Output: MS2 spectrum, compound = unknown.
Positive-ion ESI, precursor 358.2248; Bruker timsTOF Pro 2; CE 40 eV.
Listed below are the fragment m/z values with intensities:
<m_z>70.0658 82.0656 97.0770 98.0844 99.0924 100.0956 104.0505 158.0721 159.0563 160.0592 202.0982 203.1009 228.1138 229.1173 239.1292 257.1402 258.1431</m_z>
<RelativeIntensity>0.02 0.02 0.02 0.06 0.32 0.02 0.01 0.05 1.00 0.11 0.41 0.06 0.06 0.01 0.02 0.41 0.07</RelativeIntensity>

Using [M+H]+, the arithmetic 358.2248 - 1.0073 gives 357.2175 Da for M.
Taking C19H27N5O2 from the 29 candidates at 10 ppm (+2.9 ppm error, RDBE 9).
Sub-formulas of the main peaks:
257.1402 C14H17N4O+, loss of C5H11NO
202.0982 C11H12N3O+, loss of C8H16N2O
159.0563 C9H7N2O+, loss of C10H21N3O
99.0924 C5H11N2+, loss of C14H17N3O2
98.0844 C5H10N2+, loss of C14H18N3O2
These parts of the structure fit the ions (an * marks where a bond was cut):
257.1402 *CN1CCN(C(=O)c2n[nH]c3ccc(C)cc23)CC1
159.0563 *C(=O)c1n[nH]c2ccc(C)cc12
99.0924 *CN1CCN(*)CC1
98.0844 *CN1CCN(*)CC1
These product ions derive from CCN(CC)C(=O)CN1CCN(C(=O)c2n[nH]c3ccc(C)cc23)CC1, molecular formula C19H27N5O2.
